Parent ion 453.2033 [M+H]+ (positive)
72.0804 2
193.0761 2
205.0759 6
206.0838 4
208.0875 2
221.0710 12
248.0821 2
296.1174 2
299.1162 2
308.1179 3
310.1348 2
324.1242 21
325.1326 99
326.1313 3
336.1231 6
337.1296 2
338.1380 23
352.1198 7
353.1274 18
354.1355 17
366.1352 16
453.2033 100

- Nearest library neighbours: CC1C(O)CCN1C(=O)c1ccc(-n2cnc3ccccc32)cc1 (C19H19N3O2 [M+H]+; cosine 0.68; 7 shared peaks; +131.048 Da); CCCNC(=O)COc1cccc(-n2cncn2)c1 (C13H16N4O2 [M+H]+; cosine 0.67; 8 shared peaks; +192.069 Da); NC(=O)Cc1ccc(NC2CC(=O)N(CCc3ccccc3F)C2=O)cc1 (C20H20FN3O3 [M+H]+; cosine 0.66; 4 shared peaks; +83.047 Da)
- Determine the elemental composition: C26H24N6O2
- Fragment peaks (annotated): 366.1352 C22H16N5O+, 354.1355 C21H16N5O+, 352.1198 C21H14N5O+, 324.1242 C20H14N5+, 221.0710 C14H9N2O+
- Structure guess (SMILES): CC(C)NC(=O)COc1cccc(-c2nc(Nc3ccc4[nH]ncc4c3)c3ccccc3n2)c1
- MS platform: Orbitrap ID-X
- Energy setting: merged NCE 20/60
